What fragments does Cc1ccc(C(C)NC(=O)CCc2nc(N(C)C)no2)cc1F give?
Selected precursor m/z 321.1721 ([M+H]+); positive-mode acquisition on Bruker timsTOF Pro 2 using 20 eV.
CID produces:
100.040 7
117.070 2
137.077 100 C9H10F+
168.077 21 C7H10N3O2+
185.104 29 C7H13N4O2+
